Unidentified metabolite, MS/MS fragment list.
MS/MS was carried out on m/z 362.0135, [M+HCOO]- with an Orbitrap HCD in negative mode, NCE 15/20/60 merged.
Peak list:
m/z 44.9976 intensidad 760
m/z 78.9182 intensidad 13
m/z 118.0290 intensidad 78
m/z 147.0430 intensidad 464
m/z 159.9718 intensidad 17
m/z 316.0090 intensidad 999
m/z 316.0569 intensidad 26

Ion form [M+HCOO]-; neutral M computed as 362.0135 - 44.9982 = 317.0153.
Elemental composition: C14H12BrN3O, -3.4 ppm, RDBE 10.
Proposed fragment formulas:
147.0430 C7H5N3O-, loss of C8H8BrO2
118.0290 C7H4NO-, loss of C8H9BrN2O2
Substructure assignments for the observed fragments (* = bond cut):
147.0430 *Nc1cc(-c2ccco2)[nH]n1
Conclusion: N-(4-bromobenzyl)-N-[3-(2-furyl)-1H-pyrazol-5-yl]amine, C14H12BrN3O, Brc1ccc(CNc2cc(-c3ccco3)[nH]n2)cc1.
